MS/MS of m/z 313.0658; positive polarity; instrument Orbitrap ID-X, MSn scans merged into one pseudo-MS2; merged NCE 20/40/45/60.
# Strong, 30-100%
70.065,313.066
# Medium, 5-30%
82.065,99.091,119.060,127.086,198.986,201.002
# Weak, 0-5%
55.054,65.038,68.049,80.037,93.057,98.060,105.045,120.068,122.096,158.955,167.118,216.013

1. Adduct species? [M+H]+
2. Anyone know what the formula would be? C12H17BrN4O
3. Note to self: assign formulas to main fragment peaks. 127.086 C6H11N2O+, 99.091 C5H11N2+, 70.065 C4H8N+
4. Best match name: 3-{3-[(4-bromo-1H-pyrazol-1-yl)methyl]azetidin-1-yl}piperidin-2-one
5. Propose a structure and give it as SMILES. O=C1NCCCC1N1CC(Cn2cc(Br)cn2)C1
